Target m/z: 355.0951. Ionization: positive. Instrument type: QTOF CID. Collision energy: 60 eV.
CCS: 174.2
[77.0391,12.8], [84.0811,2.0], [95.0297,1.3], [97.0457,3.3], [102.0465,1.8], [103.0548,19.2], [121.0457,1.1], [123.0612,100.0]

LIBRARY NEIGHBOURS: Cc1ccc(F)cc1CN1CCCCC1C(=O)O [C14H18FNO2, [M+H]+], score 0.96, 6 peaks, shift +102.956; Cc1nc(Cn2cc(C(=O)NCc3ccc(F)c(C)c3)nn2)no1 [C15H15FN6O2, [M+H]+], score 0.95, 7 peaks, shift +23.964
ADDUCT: [M+H]+
CANDIDATE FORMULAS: C16H19FN2O2S2 (+1.8 ppm), C8H15F5N6O2S (-5.4 ppm), C18H14N2O6 (+7.4 ppm); 126 CHNOPSFCl formulas within 10 ppm
FORMULA: C16H19FN2O2S2
PRECURSOR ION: C16H20FN2O2S2+
SMILES: Cc1ccc(CS(=O)(=O)N2CCCCC2c2nccs2)cc1F
